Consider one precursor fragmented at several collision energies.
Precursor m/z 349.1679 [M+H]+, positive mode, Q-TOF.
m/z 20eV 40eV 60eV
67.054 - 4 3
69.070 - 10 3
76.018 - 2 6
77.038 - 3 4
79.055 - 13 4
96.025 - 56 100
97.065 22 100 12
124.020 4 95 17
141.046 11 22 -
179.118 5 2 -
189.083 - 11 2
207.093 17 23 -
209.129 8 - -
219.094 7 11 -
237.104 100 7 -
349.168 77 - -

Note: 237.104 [C12H14FN2O2+] is the top peak at low CE, replaced by 96.025 [C5H3FN+] once the energy is high.
{"fragments": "237.104 C12H14FN2O2+, 219.094 C12H12FN2O+, 207.093 C11H12FN2O+, 189.083 C11H10FN2+, 141.046 C6H6FN2O+, 124.020 C6H3FNO+, 97.065 C6H9O+, 96.025 C5H3FN+", "formula": "C17H21FN4O3", "smiles": "CC(C)c1noc(C(NC(=O)c2ccc(F)cn2)C2CCOCC2)n1"}
